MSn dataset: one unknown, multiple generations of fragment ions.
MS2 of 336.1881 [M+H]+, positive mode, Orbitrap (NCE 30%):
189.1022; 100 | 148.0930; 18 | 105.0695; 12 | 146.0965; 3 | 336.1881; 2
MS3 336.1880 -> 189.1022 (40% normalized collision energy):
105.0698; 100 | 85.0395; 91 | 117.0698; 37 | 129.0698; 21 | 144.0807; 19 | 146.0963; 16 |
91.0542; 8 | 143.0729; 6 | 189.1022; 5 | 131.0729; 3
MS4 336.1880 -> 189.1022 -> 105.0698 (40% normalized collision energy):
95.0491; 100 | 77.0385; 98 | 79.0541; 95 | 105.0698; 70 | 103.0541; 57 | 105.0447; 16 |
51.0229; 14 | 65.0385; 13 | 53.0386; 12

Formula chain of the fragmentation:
C18H24F2N3O+ -(C7H11F2N)-> C11H13N2O+ -(C3H4N2O)-> C8H9+
{"formula": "C18H23F2N3O", "smiles": "c1ccc2c(c1)CC(CNC(=O)N1CCC3(CC1)CC3(F)F)NC2"}
